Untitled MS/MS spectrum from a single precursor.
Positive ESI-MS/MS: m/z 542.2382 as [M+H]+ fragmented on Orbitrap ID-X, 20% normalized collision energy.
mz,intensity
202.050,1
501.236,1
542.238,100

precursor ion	C29H36NO9+
formula	C29H35NO9
rdbe	13
smiles	CC(=O)OCC1(C)C(OC(C)=O)CCC2(C)C1CC(O)C1(C)Oc3cc(-c4cccnc4)oc(=O)c3C(O)C21
name	7-deacetylpyripyropene A
